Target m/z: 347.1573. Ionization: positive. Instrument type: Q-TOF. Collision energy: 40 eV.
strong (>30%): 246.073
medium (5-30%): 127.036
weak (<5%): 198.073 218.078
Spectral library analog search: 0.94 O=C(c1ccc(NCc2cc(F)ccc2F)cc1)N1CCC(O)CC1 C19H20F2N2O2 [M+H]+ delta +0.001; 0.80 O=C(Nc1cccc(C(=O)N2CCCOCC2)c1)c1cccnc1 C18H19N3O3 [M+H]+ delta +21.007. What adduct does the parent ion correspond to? [M+H]+. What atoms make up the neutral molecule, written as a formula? C19H20F2N2O2. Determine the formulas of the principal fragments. 246.073 C14H10F2NO+, 127.036 C7H5F2+. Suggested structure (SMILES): O=C(NC1CCOCC1)c1ccc(NCc2cccc(F)c2F)cc1.
